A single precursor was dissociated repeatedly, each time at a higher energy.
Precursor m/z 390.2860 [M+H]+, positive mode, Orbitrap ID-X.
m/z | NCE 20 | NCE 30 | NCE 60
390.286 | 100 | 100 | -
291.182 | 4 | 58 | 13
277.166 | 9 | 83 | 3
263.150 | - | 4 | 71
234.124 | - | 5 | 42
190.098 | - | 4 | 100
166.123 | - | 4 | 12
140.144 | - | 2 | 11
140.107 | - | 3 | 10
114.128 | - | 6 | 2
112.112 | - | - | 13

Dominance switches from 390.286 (C21H36N5O2+) to 190.098 (C10H12N3O+) across the collision energy range.
fragments	291.182 C15H23N4O2+; 277.166 C14H21N4O2+; 263.150 C13H19N4O2+; 234.124 C12H16N3O2+; 190.098 C10H12N3O+; 166.123 C10H16NO+; 140.144 C9H18N+; 140.107 C8H14NO+
formula	C21H35N5O2
smiles	COc1nccc(N2CCC(CC(=O)NCCCN3CCC(C)CC3)CC2)n1
name	2-[1-(2-METHOXYPYRIMIDIN-4-YL)PIPERIDIN-4-YL]-N-[3-(4-METHYLPIPERIDIN-1-YL)PROPYL]ACETAMIDE
